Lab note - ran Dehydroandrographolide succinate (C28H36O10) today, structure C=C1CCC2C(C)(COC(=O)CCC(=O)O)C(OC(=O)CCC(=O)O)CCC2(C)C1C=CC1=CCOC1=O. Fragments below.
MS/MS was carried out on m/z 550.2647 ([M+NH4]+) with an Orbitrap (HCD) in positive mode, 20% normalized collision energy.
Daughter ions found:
Moderate [5 to 30%]: [241.122, 227.107, 203.106, 133.101, 109.101]
Major [over 30%]: [297.185]
